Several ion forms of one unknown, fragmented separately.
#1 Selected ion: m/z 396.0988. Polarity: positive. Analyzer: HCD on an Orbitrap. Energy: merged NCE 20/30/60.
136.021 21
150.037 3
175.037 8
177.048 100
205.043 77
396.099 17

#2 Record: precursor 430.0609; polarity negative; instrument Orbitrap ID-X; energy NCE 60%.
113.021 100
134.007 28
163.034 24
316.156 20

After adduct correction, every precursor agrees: 395.0915 from 396.0988 as [M+H]+; 395.0915 from 430.0609 as [M+Cl]-.
{"formula": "C18H16F3N3O2S", "fragments": "from the [M+H]+ precursor, 205.043 C10H9N2OS+, 177.048 C9H9N2S+, 175.037 C8H6F3O+, 136.021 C7H6NS+", "smiles": "CN(CC(=O)NCc1ccc(OC(F)(F)F)cc1)c1nc2ccccc2s1"}
